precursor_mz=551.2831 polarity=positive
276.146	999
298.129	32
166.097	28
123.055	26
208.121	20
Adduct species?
[2M+H]+
Elemental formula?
C13H17N5O2
Precursor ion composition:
C26H35N10O4+
Which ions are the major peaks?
276.146 C13H18N5O2+
Any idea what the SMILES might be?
n1c(CN(C)C(=O)c2nn(C)cc2C)noc1C1CC1
MS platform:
Bruker timsTOF Pro 2
CE:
20 eV
CCS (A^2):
230.2
